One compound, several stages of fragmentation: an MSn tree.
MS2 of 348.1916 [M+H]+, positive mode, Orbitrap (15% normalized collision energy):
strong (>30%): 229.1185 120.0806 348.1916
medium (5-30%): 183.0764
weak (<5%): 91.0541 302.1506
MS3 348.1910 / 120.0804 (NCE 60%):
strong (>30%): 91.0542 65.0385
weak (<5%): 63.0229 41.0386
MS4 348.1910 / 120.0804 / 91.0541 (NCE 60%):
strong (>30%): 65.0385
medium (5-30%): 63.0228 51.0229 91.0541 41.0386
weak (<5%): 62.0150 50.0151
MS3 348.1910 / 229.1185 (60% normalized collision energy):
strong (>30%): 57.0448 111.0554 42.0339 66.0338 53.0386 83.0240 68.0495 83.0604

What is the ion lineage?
C18H26N3O4+, minus C10H16N2O4 gives C8H10N+, minus CH3N gives C7H7+
C18H26N3O4+, minus C8H9N gives C10H17N2O4+
1. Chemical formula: C18H25N3O4
2. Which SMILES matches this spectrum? CCOC(=O)NN=C1CCN(Cc2ccccc2)CC1C(=O)OCC
